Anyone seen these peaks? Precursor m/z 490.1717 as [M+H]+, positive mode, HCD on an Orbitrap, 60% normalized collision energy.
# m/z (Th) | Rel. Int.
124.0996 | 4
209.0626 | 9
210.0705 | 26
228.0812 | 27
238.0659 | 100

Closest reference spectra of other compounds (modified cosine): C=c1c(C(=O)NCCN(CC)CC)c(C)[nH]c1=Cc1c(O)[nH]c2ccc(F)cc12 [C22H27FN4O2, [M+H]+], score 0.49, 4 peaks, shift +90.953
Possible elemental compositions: C31H21F2N3O (-1.7 ppm), C20H32ClN5O3S2 (+1.9 ppm), C26H24FN5O2S (+1.9 ppm); 157 CHNOPSFCl formulas within 5 ppm
What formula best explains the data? C26H24FN5O2S
Q: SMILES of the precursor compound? O=C(c1ccc2c(ccn2-c2ccc(F)cc2)c1)N1CC(N2CCN(C(=O)c3nccs3)CC2)C1
